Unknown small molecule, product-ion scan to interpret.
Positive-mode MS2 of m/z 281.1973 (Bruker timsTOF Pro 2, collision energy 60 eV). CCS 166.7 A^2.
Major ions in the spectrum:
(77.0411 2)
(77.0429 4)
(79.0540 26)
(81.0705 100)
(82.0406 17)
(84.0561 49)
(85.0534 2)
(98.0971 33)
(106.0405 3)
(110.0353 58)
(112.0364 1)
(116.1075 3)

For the [M+H]+ case the neutral comes to 281.1973 - 1.0073 = 280.1900 Da.
Of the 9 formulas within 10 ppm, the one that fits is C14H24N4O2 (+0.3 ppm, RDBE 5).
How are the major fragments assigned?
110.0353 C4H4N3O+, loss of C10H21NO
98.0971 C6H12N+, loss of C8H13N3O2
84.0561 C3H6N3+, loss of C11H19NO2
81.0705 C6H9+, loss of C8H16N4O2
79.0540 C6H7+, loss of C8H18N4O2
The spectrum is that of 3-(1-tert-butyl-1H-pyrazol-5-yl)-1-(2-hydroxycyclohexyl)urea, C14H24N4O2, SMILES C1(NC(=O)Nc2ccnn2C(C)(C)C)CCCCC1O.
Can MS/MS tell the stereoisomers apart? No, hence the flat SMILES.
